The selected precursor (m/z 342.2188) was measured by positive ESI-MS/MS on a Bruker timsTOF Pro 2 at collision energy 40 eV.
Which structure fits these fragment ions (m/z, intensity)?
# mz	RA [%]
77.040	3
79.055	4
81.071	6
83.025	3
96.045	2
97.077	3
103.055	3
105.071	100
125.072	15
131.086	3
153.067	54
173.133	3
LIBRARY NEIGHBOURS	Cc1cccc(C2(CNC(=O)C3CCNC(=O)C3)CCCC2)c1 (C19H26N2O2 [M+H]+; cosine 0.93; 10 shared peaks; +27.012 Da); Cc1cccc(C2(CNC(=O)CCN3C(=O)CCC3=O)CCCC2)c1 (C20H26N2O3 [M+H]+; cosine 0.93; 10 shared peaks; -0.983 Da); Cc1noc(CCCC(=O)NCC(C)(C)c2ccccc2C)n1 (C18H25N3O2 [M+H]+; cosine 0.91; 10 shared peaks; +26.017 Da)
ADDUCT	[M+H]+
NEUTRAL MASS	341.2103
FORMULA	C20H27N3O2
FRAGMENTS	153.067 C7H9N2O2+; 131.086 C10H11+; 125.072 C6H9N2O+; 105.071 C8H9+; 97.077 C5H9N2+; 83.025 C3H3N2O+; 81.071 C6H9+; 79.055 C6H7+
SMILES	n1c(C)noc1CCCC(=O)NCC1(c2cccc(C)c2)CCCC1
NAME	4-(3-methyl-1,2,4-oxadiazol-5-yl)-N-{[1-(3-methylphenyl)cyclopentyl]methyl}butanamide
